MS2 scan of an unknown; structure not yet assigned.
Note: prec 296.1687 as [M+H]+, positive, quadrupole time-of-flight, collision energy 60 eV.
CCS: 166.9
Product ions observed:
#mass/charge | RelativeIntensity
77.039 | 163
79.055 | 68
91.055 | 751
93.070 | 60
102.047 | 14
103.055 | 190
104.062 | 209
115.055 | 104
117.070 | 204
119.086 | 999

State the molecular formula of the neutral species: C16H25NO2S
Substructure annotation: amide; benzene ring
Canonical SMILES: Cc1ccc(C)c(CS(=O)C(C)C(=O)NC(C)(C)C)c1
Name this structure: N-tert-butyl-2-[(2,5-dimethylphenyl)methanesulfinyl]propanamide
